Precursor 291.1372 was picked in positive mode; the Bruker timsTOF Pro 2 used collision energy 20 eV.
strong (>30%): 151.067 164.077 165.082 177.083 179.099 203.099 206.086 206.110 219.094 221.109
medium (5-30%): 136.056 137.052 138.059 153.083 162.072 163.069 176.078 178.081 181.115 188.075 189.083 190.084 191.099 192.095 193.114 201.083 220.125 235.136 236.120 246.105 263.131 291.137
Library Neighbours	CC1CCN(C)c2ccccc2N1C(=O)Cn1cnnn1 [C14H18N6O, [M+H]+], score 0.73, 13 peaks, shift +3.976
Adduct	[M+H]+
Formula	C13H15FN6O
Smiles	CN1CCCN(C(=O)Cn2cnnn2)c2ccc(F)cc21
Name	1-(7-fluoro-5-methyl-2,3,4,5-tetrahydro-1H-1,5-benzodiazepin-1-yl)-2-(1H-1,2,3,4-tetrazol-1-yl)ethan-1-one
